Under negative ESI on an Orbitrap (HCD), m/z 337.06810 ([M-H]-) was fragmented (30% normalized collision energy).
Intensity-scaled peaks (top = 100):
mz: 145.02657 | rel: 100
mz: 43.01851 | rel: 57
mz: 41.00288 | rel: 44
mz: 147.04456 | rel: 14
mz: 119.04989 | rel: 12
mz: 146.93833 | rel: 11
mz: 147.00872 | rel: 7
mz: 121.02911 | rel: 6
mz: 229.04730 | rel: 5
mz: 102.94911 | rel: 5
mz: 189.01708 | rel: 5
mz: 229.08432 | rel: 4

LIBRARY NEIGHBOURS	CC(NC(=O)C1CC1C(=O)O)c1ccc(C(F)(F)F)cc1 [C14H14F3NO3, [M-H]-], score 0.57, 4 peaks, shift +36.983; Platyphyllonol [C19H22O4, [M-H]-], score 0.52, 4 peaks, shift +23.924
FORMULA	C17H13F3O4
SMILES	O(C(=O)c1ccccc1C(=O)O)C(C)c1ccccc1C(F)(F)F
